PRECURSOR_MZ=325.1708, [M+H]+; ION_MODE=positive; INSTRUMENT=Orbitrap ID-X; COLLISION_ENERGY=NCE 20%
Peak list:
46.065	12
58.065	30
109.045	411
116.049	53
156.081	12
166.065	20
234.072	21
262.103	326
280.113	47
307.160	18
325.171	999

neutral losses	C2H7N (dimethylamine or ethylamine) to 280.113
formula	C20H21FN2O
smiles	CN(C)CCCC1(c2ccc(F)cc2)OCc2cc(C#N)ccc21
name	Escitalopram
